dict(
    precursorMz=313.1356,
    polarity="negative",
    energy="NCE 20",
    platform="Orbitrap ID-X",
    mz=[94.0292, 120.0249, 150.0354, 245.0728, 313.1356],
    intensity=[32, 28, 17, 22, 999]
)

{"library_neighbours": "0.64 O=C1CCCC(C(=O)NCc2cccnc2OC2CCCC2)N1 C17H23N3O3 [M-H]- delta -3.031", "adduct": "[M-H]-", "candidate_formulas": "C18H19FN2O2 (-0.6 ppm), C9H21F2N6O2P (-0.9 ppm), C15H23ClF4 (+1.4 ppm), C13H22F4N2S (-3.5 ppm), C11H16F2N8O (+4.3 ppm); 21 CHNOPSFCl formulas within 5 ppm", "formula": "C18H19FN2O2", "fragments": "94.0292 C5H4NO-", "smiles": "O=C(NCc1ccc(F)cc1)c1ccnc(OC2CCCC2)c1"}
